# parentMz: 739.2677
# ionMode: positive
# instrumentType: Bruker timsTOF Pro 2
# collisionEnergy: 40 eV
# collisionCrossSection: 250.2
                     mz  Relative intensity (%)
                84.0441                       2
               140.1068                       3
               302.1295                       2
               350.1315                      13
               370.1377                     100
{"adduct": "[2M+H]+", "formula": "C17H18F3N3O3", "smiles": "CC(C)CN1CC(c2nc(-c3cc(OC(F)F)ccc3F)no2)CC1=O"}
